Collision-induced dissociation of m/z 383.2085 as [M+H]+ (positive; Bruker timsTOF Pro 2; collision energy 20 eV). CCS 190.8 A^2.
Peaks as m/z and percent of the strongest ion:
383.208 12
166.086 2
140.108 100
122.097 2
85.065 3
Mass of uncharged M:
382.2005
Neutral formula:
C21H26N4O3
Calculated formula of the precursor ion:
C21H27N4O3+
Annotate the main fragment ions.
140.108 C8H14NO+; 85.065 C5H9O+
2D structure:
C#CCN(CC1CCCO1)C(=O)NCCc1ccc(-c2nc(CC)no2)cc1
Common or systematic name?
1-{2-[4-(3-ethyl-1,2,4-oxadiazol-5-yl)phenyl]ethyl}-3-[(oxolan-2-yl)methyl]-3-(prop-2-yn-1-yl)urea
